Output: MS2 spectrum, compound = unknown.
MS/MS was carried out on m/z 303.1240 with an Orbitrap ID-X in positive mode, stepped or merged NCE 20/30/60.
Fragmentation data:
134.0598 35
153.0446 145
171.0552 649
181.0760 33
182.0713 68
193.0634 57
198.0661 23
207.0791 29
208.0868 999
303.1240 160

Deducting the [M+H]+ adduct from the precursor gives 303.1240 - 1.0073 = 302.1167 Da.
5 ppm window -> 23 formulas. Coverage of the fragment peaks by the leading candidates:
C18H14N4O -0.1 ppm, 100%
C8H12F2N10O +1.2 ppm, 100%
C15H15FN4O2 -3.9 ppm, 100%
Candidate C18H14N4O preferred (-0.1 ppm, RDBE 14); candidates such as C8H12F2N10O achieve the same coverage only with more heteroatom kinds.
Can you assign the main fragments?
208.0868 C13H10N3+, loss of C5H5NO
193.0634 C12H7N3+, loss of C6H8NO
182.0713 C11H8N3+, loss of C7H7NO
181.0760 C12H9N2+, loss of C6H6N2O
153.0446 C10H5N2+, loss of C8H10N2O
134.0598 C8H8NO+, loss of C10H7N3
Fragment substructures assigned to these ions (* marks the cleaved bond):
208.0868 *C1CN(c2cc(C#N)c3ccccc3n2)C1
193.0634 *CN(C*)c1cc(C#N)c2ccccc2n1
181.0760 *c1cc(N2CC(*)C2)nc2ccccc12
153.0446 *c1cc(C#N)c2ccccc2n1
Match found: C18H14N4O / N#Cc1cc(N2CC(Oc3ccncc3)C2)nc2ccccc12
